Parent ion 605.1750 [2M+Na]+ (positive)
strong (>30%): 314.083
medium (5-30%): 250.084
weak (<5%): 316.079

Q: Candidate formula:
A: C15H17NO3S
Q: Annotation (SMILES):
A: o1c(C(=O)NCC2(S(C)=O)CCC2)cc2ccccc12
Q: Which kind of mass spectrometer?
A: Bruker timsTOF Pro 2
Q: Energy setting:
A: 20/40/60 eV combined
Q: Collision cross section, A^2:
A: 246.7
